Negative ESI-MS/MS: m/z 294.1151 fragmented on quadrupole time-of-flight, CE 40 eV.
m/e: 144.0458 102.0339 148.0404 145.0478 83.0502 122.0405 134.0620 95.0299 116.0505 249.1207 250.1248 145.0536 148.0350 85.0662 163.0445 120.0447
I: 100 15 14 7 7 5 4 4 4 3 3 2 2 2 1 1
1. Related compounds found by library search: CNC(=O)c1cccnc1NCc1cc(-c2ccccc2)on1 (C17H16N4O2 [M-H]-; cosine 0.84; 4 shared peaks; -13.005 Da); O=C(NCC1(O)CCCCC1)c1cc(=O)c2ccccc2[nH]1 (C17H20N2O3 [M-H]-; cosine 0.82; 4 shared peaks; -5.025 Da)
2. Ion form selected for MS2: [M-H]-
3. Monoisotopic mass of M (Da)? 295.1220
4. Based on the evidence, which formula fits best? C15H18FNO4
5. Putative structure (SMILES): c1cc(NC(=O)COC2CCCC2)cc(F)c1CC(=O)O
